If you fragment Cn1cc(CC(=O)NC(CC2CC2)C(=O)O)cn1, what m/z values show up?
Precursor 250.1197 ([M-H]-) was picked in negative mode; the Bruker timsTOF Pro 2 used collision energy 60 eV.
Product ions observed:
128.0713 999 C6H10NO2-
111.0426 111
133.0757 99
106.0175 68 C5H2N2O-
107.0248 53 C5H3N2O-
CCS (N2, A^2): 173.6
